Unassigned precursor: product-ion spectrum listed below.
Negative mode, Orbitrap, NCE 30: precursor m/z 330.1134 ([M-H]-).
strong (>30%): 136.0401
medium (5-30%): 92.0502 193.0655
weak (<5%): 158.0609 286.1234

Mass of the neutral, [M-H]- basis: 330.1134 + 1.0073 = 331.1207 Da
A 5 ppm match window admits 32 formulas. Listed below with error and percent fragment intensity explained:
C21H17NO3 -0.5 ppm, 100%
C11H15F2N7O3 +0.7 ppm, 100%
C13H21N3O5S +1.5 ppm, 100%
C15H18N5O2P +2.6 ppm, 100%
C18H18FNO4 -4.0 ppm, 100%
Result: C21H17NO3 (-0.5 ppm, RDBE 14). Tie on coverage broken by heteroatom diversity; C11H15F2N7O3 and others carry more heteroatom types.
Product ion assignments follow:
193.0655 C14H9O-, loss of C7H7NO2
158.0609 C10H8NO-, loss of C11H8O2
136.0401 C7H6NO2-, loss of C14H10O
92.0502 C6H6N-, loss of C15H10O3
Substructures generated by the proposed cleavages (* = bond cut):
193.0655 *C(=O)C=C(C)c1ccc2ccccc2c1
158.0609 *C(C)=CC(=O)Nc1ccccc1*
136.0401 *Nc1ccccc1C(=O)O
92.0502 *Nc1ccccc1*
Taken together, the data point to CC(=CC(=O)Nc1ccccc1C(=O)O)c1ccc2ccccc2c1 (C21H17NO3).
